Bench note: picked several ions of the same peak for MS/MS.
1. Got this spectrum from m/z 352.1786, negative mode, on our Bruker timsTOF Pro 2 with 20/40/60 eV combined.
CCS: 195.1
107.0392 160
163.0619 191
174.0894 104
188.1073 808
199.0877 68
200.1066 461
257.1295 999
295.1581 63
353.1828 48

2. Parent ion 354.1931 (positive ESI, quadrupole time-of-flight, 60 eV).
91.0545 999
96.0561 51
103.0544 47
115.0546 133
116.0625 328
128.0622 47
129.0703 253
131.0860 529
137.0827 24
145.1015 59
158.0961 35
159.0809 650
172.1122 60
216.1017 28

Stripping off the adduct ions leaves 353.1859 from 352.1786 as [M-H]-; 353.1858 from 354.1931 as [M+H]+.
Formula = C19H23N5O2
Fragments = from the [M+H]+ precursor, 159.0809 C11H11O+, 131.0860 C10H11+, 129.0703 C10H9+, 116.0625 C9H8+, 91.0545 C7H7+
Smiles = c1(C(=O)N2Cc3nnc(C)n3CC2C(=O)NC)ccc2c(c1)CCCC2
